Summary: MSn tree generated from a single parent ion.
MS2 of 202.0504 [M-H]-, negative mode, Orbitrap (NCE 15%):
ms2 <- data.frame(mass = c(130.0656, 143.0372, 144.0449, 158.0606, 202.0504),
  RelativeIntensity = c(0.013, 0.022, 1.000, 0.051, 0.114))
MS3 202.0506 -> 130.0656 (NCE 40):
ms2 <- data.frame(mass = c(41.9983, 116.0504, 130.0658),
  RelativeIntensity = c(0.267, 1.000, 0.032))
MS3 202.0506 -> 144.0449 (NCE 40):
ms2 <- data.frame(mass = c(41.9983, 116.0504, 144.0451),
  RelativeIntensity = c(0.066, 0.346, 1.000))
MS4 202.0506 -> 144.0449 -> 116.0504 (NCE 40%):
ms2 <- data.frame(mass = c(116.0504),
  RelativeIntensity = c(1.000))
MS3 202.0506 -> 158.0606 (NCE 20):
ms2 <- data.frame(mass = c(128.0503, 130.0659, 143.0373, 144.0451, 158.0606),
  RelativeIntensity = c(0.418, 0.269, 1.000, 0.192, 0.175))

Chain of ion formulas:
C11H8NO3- -(C2O3)-> C9H8N-
C11H8NO3- -(C2H2O2)-> C9H6NO- -(CO)-> C8H6N-
C11H8NO3- -(CO2)-> C10H8NO-
FORMULA: C11H9NO3
CLASS: Organoheterocyclic compounds / Quinolines and derivatives
SMILES: COc1cc(C(=O)O)c2ccccc2n1
